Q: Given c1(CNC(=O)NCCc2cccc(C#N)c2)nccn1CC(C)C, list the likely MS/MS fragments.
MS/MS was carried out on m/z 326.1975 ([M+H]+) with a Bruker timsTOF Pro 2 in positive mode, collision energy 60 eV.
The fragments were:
|| Product m/z || rel. int. || Annotation ||
|| 81.0449 || 100 || C4H5N2+ ||
|| 137.1076 || 34 || C8H13N2+ ||
|| 95.0606 || 16 || C5H7N2+ ||
|| 83.0609 || 15 || C4H7N2+ ||
|| 96.0810 || 11 ||  ||
|| 110.0967 || 4 ||  ||
|| 80.0498 || 4 || C5H6N+ ||
|| 109.0761 || 4 || C6H9N2+ ||
|| 103.0550 || 3 || C8H7+ ||
|| 122.0842 || 3 || C7H10N2+ ||
|| 124.0512 || 2 || C5H6N3O+ ||
|| 77.0388 || 2 || C6H5+ ||
CCS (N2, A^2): 174.4
